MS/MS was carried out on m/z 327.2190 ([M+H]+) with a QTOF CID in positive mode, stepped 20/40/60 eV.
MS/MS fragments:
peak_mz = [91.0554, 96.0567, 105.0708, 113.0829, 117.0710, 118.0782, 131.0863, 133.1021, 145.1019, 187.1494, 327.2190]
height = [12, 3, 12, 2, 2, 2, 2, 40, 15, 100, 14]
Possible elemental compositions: C19H26N4O (+3.3 ppm), C15H31FO6 (+3.9 ppm), C15H32ClFN2O2 (-5.9 ppm), C16H32F2O2S (+8.0 ppm); 19 CHNOPSFCl formulas within 10 ppm. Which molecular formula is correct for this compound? C19H26N4O. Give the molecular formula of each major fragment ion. 187.1494 C14H19+, 145.1019 C11H13+, 133.1021 C10H13+. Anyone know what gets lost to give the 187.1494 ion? C5H8N4O. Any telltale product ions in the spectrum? 91.0554 = benzyl/tropylium. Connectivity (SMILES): CC(C)c1ccc(C2(C(=O)NC(C)c3nc[nH]n3)CCCC2)cc1. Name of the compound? 1-[4-(propan-2-yl)phenyl]-N-[1-(1H-1,2,4-triazol-3-yl)ethyl]cyclopentane-1-carboxamide.
